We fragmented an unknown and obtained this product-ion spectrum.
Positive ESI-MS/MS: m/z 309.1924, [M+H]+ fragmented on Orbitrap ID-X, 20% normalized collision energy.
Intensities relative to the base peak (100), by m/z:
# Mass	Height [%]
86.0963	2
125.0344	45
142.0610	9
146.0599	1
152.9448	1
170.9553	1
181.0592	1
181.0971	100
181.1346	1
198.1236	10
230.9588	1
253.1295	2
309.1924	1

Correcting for [M+H]+, the parent compound comes out at 309.1924 - 1.0073 = 308.1851 Da.
With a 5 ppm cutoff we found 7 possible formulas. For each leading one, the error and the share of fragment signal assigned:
C15H24N4O3 +0.9 ppm, 98%
C13H26F2N4S +1.6 ppm, 2%
C15H32O2S2 +2.4 ppm, 1%
C10H25ClN8O +3.7 ppm, 92%
C9H25N8O2P +4.3 ppm, 14%
Best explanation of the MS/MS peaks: C15H24N4O3 (+0.9 ppm, RDBE 6).
Product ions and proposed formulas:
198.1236 C9H16N3O2+, loss of C6H9NO
181.0971 C9H13N2O2+, loss of C6H12N2O
142.0610 C5H8N3O2+, loss of C10H17NO
125.0344 C5H5N2O2+, loss of C10H20N2O
Formula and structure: C15H24N4O3; CC(C)(C)n1cc(CNC(=O)NCC2CCC2)c(=O)[nH]c1=O
